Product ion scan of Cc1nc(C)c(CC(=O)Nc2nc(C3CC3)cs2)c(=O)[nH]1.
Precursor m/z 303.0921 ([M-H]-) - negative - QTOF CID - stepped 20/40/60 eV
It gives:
# tall (> 30 %)
163.0514
# medium (5–30 %)
135.0564, 139.0334, 303.0933
# short (≤ 5 %)
105.0461
